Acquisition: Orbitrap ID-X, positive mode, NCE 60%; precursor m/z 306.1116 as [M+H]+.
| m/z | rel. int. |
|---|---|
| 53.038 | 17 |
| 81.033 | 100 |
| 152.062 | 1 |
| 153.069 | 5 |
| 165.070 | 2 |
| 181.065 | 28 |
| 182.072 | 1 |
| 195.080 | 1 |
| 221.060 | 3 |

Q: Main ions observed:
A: 181.065 C13H9O+, 81.033 C5H5O+, 53.038 C4H5+
Q: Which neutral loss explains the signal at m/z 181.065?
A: C6H7NO2
Q: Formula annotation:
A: C19H15NO3
Q: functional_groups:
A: amide, benzene ring, furan
Q: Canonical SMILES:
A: O=C(Cc1coc2ccc3ccccc3c12)NCc1ccco1
